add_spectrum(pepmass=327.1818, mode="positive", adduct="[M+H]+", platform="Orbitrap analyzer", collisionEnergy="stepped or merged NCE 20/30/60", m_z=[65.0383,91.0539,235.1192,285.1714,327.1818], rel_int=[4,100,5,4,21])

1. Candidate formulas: C18H22N4O2 (+0.8 ppm), C15H26ClF3N2 (+2.6 ppm), C17H27ClN2O2 (-4.9 ppm); 17 CHNOPSFCl formulas within 5 ppm
2. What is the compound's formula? C18H22N4O2
3. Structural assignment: CC(=O)N1CCN(c2nc(C)cc(OCc3ccccc3)n2)CC1
